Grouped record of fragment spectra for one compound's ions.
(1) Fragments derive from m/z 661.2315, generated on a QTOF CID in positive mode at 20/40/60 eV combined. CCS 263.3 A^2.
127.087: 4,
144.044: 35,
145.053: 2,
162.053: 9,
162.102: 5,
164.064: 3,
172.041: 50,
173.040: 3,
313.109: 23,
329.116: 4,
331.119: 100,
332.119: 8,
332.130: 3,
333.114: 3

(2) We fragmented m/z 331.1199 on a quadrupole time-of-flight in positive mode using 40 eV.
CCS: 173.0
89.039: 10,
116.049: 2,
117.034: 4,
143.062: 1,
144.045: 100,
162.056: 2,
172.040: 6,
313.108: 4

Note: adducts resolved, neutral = 330.1121 from 661.2315 as [2M+H]+; 330.1126 from 331.1199 as [M+H]+.
Provide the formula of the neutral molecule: C19H14N4O2. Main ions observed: from the [M+H]+ precursor, 313.108 C19H13N4O+, 172.040 C10H6NO2+, 144.045 C9H6NO+. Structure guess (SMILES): O=C(Nc1cccc(-c2ccn[nH]2)c1)c1cc2ccccc2c(=O)[nH]1. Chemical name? 1-oxo-N-[3-(1H-pyrazol-5-yl)phenyl]-1,2-dihydroisoquinoline-3-carboxamide.
